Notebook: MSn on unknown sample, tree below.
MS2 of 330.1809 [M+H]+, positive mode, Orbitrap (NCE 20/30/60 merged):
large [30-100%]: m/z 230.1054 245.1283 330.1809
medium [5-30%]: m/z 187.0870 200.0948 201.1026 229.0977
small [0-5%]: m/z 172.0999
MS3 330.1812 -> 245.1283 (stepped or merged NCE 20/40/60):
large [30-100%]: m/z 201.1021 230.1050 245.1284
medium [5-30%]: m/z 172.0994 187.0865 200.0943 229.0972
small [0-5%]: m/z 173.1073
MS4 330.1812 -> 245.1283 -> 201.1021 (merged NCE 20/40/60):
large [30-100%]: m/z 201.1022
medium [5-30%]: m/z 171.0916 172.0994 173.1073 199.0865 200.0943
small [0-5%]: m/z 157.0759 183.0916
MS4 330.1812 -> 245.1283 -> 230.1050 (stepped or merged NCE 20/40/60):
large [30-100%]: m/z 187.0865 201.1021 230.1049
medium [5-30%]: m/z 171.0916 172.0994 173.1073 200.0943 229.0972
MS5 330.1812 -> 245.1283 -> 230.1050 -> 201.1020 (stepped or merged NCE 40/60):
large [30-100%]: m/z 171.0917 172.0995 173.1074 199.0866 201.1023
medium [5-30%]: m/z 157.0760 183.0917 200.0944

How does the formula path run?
C18H24N3O3+ -(C4H7NO)-> C14H17N2O2+ -(C2H4O)-> C12H13N2O+
C18H24N3O3+ -(C4H7NO)-> C14H17N2O2+ -(CH3)-> C13H14N2O2+ -(CHO)-> C12H13N2O+
Q: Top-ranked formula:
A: C18H23N3O3
Q: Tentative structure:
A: COc1cc(OC)cc2c3c(c(C)nc12)CN(C(=O)NC(C)C)C3
Q: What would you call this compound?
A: N-isopropyl-6,8-dimethoxy-4-methyl-1,3-dihydro-2H-pyrrolo[3,4-c]quinoline-2-carboxamide
